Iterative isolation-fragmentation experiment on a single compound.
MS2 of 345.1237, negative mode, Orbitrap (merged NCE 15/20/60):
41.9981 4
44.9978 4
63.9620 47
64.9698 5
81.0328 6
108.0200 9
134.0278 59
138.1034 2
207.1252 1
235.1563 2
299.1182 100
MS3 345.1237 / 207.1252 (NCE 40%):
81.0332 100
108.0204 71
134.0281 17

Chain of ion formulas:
C13H21N4O5S-, minus C3H6O4S gives C10H15N4O-
Determine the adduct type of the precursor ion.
[M+HCOO]-
Formula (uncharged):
C12H20N4O3S
Any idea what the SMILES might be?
CC(C)(C)n1cc(NC(=O)N2CCS(=O)(=O)CC2)cn1
